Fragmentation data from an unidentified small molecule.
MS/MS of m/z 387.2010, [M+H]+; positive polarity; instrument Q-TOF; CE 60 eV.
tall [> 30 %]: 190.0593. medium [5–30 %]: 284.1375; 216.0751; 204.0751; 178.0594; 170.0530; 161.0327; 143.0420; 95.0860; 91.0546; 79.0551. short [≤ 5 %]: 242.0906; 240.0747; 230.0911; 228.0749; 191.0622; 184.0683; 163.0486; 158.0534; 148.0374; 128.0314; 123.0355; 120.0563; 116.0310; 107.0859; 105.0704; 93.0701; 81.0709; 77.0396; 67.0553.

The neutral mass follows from [M+H]+ as 387.2010 - 1.0073 = 386.1937 Da.
Accurate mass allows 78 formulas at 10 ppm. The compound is C18H25F3N4O2 (+2.0 ppm, 7 rings plus double bonds).
Product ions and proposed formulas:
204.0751 C8H9F3N3+, loss of C10H17NO2
190.0593 C7H7F3N3+, loss of C11H19NO2
170.0530 C7H6F2N3+, loss of C11H20FNO2
143.0420 C6H5F2N2+, loss of C12H21FN2O2
95.0860 C7H11+, loss of C11H15F3N4O2
Fragments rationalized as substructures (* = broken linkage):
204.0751 *CN(C*)c1nc(C)cc(C(F)(F)F)n1
Candidate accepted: COCCC(=O)NC1CCC2CN(c3nc(C)cc(C(F)(F)F)n3)CC2C1, C18H25F3N4O2.
